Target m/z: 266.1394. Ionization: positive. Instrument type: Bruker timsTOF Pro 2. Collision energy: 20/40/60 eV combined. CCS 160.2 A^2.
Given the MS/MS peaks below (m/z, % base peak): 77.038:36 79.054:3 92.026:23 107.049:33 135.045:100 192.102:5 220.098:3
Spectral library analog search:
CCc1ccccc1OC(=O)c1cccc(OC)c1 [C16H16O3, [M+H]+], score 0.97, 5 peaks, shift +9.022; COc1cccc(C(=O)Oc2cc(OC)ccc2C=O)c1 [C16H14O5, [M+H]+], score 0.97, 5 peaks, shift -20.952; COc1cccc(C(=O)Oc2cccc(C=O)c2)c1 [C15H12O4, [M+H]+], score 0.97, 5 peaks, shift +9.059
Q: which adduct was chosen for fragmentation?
[M+H]+
Formula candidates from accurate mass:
C7H19N7O2S (+0.1 ppm), C14H19NO4 (+2.7 ppm), C9H20ClN5O2 (+5.9 ppm), C7H16FN7O3 (+8.5 ppm); 13 CHNOPSFCl formulas within 10 ppm
Elemental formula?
C14H19NO4
IHD?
6
Connectivity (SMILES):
C(=O)(c1cccc(OC)c1)N(C)C(C)C(=O)OCC
